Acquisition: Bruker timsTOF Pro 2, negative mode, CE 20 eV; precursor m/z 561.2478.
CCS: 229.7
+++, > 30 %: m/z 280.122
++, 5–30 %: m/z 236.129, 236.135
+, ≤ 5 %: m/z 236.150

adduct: [2M-H]-
formula: C14H19NO5
groups: carboxylic acid; amide; morpholine; furan
smiles: CC(C)CC1COCCN1C(=O)c1ccc(C(=O)O)o1
